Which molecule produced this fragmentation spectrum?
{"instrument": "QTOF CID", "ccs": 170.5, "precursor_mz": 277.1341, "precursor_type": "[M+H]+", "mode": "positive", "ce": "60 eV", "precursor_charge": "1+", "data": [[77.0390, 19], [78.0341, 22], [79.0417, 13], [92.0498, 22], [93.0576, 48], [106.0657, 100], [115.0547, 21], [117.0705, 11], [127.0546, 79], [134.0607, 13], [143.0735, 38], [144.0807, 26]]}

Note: [M+H]+ assumed; M = 277.1341 - 1.0073 = 276.1268 Da.
Formula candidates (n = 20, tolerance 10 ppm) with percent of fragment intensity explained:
C18H16N2O +2.0 ppm, 100%
C15H17FN2O2 -2.1 ppm, 100%
C8H14F2N8O +3.5 ppm, 100%
Tie-break: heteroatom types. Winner C18H16N2O (+2.0 ppm, RDBE 12); runner-up C15H17FN2O2 needs more element kinds.
Assign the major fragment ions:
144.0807 C10H10N+, loss of C8H7NO
143.0735 C10H9N+, loss of C8H8NO
127.0546 C10H7+, loss of C8H10N2O
106.0657 C7H8N+, loss of C11H9NO
93.0576 C6H7N+, loss of C12H10NO
Identified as O=C(CCc1cccnc1)Nc1cccc2ccccc12 (molecular formula C18H16N2O).
